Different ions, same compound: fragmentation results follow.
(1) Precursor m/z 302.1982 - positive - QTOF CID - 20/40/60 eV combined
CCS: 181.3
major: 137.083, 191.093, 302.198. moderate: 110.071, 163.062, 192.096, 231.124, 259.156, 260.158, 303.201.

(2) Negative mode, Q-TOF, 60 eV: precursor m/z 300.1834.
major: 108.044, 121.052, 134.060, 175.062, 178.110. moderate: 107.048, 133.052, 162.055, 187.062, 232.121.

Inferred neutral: 301.1909 from 302.1982 as [M+H]+, 301.1907 from 300.1834 as [M-H]-
1. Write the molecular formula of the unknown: C16H23N5O
2. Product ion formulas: from the [M+H]+ precursor, 259.156 C14H19N4O+, 231.124 C12H15N4O+, 191.093 C9H11N4O+, 163.062 C7H7N4O+, 137.083 C6H9N4+
3. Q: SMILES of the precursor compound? O=C(Nc1cnc(N2CCNCC2)nc1)C1CCC12CCC2
4. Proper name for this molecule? N-[2-(piperazin-1-yl)pyrimidin-5-yl]spiro[3.3]heptane-1-carboxamide
